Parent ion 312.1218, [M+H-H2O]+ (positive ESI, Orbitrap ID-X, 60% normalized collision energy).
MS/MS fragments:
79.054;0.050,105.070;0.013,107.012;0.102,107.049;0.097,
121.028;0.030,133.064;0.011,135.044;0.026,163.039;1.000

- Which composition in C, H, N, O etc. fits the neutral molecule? C18H19NO5
- Suggested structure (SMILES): O=C(NCC1(O)CCCc2occc21)c1cccc2c1OCCO2
